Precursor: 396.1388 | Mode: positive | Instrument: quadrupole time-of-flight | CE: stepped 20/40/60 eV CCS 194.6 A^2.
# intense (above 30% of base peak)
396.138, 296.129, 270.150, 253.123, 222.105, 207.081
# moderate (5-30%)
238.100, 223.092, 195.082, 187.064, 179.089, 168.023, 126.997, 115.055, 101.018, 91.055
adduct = [M+H]+
formula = C21H21N3O3S
smiles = COc1cc2c(cc1OC)C(c1ccccc1)N(C(=O)Nc1nccs1)CC2
name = 6,7-dimethoxy-1-phenyl-N-(1,3-thiazol-2-yl)-1,2,3,4-tetrahydroisoquinoline-2-carboxamide
